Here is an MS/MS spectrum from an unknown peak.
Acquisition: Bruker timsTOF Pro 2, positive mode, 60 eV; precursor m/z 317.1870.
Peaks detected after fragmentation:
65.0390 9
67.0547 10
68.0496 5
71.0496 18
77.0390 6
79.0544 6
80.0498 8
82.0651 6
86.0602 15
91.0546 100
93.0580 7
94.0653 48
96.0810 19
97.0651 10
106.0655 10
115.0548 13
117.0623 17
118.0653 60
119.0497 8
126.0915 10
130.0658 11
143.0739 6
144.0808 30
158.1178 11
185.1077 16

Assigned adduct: [M+H]+. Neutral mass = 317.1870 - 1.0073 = 316.1797 Da.
Considering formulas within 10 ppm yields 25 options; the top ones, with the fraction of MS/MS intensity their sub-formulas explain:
C11H24N8OS +1.1 ppm, 83%
C18H24N2O3 +3.3 ppm, 96%
C16H21FN6 -4.6 ppm, 83%
C12H25N6O2P +6.5 ppm, 81%
C11H21FN8O2 +8.1 ppm, 84%
Note: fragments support C18H24N2O3 best. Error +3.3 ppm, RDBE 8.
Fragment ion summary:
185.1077 C12H13N2+, loss of C6H12O3
144.0808 C10H10N+, loss of C8H15NO3
118.0653 C8H8N+, loss of C10H17NO3
96.0810 C6H10N+, loss of C12H15NO3
94.0653 C6H8N+, loss of C12H17NO3
91.0546 C7H7+, loss of C11H18N2O3
71.0496 C4H7O+, loss of C14H18N2O2
Final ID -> COCC1CC(OC)CN1Cc1cc(-c2ccc(C)cc2)no1 | C18H24N2O3
